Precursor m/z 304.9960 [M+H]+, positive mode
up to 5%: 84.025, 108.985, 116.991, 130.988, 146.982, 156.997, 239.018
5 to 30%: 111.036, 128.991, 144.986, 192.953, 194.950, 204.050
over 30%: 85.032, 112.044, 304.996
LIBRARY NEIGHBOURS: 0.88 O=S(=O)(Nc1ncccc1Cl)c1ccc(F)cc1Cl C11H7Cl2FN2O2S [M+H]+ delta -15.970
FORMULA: C11H7ClF2N2O2S
FRAGMENTS: 192.953 C6H3ClFO2S+; 111.036 C5H4FN2+
SMILES: O=S(=O)(Nc1ncccc1F)c1ccc(F)cc1Cl
INSTRUMENT: Bruker timsTOF Pro 2
COLLISION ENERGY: 20/40/60 eV combined
CCS: 154.9
